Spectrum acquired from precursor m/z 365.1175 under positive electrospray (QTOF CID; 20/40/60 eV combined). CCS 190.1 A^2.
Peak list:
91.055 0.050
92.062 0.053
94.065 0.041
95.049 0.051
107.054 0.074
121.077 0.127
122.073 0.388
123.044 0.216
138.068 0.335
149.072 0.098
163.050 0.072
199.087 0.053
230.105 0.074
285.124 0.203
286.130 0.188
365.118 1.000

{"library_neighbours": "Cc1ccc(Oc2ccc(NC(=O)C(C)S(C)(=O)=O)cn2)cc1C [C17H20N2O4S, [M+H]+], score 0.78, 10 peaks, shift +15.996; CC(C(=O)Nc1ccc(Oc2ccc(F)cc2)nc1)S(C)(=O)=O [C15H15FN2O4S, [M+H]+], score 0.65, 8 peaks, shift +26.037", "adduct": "[M+H]+", "neutral_mass": "364.1093", "formula": "C17H20N2O5S", "fragments": "286.130 C16H18N2O3+; 285.124 C16H17N2O3+; 163.050 C8H7N2O2+; 149.072 C8H9N2O+; 138.068 C8H10O2+; 123.044 C7H7O2+; 122.073 C8H10O+; 121.077 C7H9N2+", "smiles": "COc1cc(C)ccc1Oc1ccc(NC(=O)C(C)S(C)(=O)=O)cn1"}
